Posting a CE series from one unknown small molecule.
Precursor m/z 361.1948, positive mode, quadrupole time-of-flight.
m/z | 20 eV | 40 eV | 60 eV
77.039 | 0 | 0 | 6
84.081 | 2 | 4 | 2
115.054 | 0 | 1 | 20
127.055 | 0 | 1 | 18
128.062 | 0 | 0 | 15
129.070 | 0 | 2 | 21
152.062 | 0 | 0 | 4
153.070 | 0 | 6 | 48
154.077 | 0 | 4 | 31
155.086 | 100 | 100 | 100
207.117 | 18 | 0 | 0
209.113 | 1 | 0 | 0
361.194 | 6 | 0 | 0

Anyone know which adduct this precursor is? [M+H]+. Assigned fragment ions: 207.117 C16H15+, 155.086 C12H11+, 154.077 C12H10+, 153.070 C12H9+, 129.070 C10H9+, 128.062 C10H8+, 127.055 C10H7+. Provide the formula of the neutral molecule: C20H28N2O2S. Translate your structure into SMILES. CCCS(=O)(=O)NC1CCN(C(C)c2ccc3ccccc3c2)CC1. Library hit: N-{1-[1-(naphthalen-2-yl)ethyl]piperidin-4-yl}propane-1-sulfonamide.
